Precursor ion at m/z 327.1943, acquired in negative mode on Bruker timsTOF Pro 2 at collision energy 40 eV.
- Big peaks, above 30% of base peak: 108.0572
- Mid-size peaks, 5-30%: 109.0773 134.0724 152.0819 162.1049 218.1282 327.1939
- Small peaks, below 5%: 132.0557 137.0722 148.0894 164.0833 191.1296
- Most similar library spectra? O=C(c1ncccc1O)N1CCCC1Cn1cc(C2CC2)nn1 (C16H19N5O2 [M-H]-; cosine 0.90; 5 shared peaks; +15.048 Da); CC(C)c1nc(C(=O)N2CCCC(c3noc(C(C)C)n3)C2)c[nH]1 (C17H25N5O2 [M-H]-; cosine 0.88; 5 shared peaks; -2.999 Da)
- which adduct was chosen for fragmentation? [M-H]-
- Molecular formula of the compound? C17H24N6O
- What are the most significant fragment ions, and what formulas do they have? 218.1282 C12H16N3O-; 191.1296 C10H15N4-; 162.1049 C9H12N3-; 152.0819 C7H10N3O-; 134.0724 C7H8N3-; 109.0773 C6H9N2-; 108.0572 C5H6N3-
- What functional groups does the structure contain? amide; piperidine; pyrazole
- Propose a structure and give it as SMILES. CCCc1cc(C(=O)N2CCC(Nc3ccc(C)nn3)CC2)[nH]n1
